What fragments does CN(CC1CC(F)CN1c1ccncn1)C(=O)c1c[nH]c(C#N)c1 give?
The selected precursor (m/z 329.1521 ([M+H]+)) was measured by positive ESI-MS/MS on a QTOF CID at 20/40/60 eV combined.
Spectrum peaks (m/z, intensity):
82.0657 6 C5H8N+
96.0814 18 C6H10N+
119.0245 32 C6H3N2O+
160.0875 36 C9H10N3+
180.0936 30 C9H11FN3+
211.1361 11 C10H16FN4+
309.1465 6 C16H17N6O+
329.1531 100 C16H18FN6O+
CCS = 182.2
